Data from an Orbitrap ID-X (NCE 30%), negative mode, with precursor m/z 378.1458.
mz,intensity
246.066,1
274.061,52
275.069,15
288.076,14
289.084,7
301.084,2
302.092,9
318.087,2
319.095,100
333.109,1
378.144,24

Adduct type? [M-H]-
Deduce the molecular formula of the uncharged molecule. C21H21N3O4
Main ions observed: 302.092 C18H12N3O2-, 288.076 C17H10N3O2-, 274.061 C16H8N3O2-
The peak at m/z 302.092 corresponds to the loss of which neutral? C3H8O2
Chemotaxonomic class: Organoheterocyclic compounds > Diazanaphthalenes > Benzodiazines
Canonical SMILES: C#Cc1cccc(Nc2ncnc3cc(OCCOC)c(OCCO)cc23)c1
